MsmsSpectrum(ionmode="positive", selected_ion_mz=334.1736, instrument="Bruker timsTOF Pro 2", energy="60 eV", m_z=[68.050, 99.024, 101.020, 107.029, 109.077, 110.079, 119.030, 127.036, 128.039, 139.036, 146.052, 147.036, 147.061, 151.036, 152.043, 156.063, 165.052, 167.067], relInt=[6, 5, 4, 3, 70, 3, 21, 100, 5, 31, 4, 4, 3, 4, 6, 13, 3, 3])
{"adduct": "[M+H]+", "formula": "C18H21F2N3O", "fragments": "156.063 C8H8F2N+; 139.036 C8H5F2+; 127.036 C7H5F2+; 119.030 C8H4F+; 109.077 C6H9N2+", "smiles": "Cc1n[nH]c(C)c1CCC(=O)NC1(c2ccc(F)cc2F)CCC1"}
